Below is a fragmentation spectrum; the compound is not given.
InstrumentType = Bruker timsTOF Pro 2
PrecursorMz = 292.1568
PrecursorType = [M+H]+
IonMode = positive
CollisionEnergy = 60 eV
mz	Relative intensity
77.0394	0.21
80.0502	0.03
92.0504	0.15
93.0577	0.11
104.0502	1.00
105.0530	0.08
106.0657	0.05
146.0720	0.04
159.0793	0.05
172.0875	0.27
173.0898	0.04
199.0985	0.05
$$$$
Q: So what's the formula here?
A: C17H17N5
Q: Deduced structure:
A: c1ccc(-c2nnc3n2CCN(Cc2ccncc2)C3)cc1
